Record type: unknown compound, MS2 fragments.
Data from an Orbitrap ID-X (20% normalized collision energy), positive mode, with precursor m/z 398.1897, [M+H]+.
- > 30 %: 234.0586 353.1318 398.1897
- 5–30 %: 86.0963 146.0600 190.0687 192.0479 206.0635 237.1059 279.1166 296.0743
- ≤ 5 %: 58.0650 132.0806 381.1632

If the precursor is [M+H]+, then M = 398.1897 - 1.0073 = 397.1824 Da.
Mass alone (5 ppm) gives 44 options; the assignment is C22H27N3O2S, error +0.1 ppm, RDBE 11.
Assigned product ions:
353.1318 C20H21N2O2S+, loss of dimethylamine or ethylamine (C2H7N)
296.0743 C17H14NO2S+, loss of C5H14N2
237.1059 C12H17N2OS+, loss of C10H11NO
234.0586 C12H12NO2S+, loss of C10H16N2
206.0635 C11H12NOS+, loss of C11H16N2O
192.0479 C10H10NOS+, loss of C12H18N2O
190.0687 C11H12NS+, loss of C11H16N2O2
146.0600 C9H8NO+, loss of C13H20N2OS
86.0963 C5H12N+, loss of C17H16N2O2S
Suggested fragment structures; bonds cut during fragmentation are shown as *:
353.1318 *C(C)CNC(=O)c1ccccc1SCC(=O)N1CCc2ccccc21
296.0743 *C(=O)c1ccccc1SCC(=O)N1CCc2ccccc21
237.1059 *Sc1ccccc1C(=O)NCC(C)NCC
234.0586 *C(=O)CSc1ccccc1C(=O)NCC(*)C
The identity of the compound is CCNC(C)CNC(=O)c1ccccc1SCC(=O)N1CCc2ccccc21, formula C22H27N3O2S.
